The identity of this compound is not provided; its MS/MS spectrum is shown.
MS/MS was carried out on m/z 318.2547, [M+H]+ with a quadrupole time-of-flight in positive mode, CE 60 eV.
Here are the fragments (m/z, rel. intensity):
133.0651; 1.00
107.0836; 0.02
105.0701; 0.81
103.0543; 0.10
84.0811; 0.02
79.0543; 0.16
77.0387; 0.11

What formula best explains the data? C19H31N3O. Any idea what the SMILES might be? CCN1CCN(CC(C)CNC(=O)c2ccc(C)c(C)c2)CC1.
